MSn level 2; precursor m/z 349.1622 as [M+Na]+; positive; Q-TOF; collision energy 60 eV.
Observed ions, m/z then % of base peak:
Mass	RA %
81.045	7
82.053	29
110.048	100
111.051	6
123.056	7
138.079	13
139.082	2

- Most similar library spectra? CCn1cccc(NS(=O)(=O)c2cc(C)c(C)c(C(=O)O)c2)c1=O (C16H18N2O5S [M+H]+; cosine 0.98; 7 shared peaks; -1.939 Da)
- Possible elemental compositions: C11H27FN6S2 (+2.2 ppm), C18H22N4O2 (-4.0 ppm), C13H30N2O3S2 (+9.8 ppm); 32 CHNOPSFCl formulas within 10 ppm
- Formula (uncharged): C18H22N4O2
- Fragment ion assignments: 138.079 C7H10N2O+; 110.048 C5H6N2O+; 82.053 C4H6N2+
- Candidate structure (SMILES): N#Cc1ccccc1N1CCCN(C(=O)CNC(=O)C2CC2)CC1
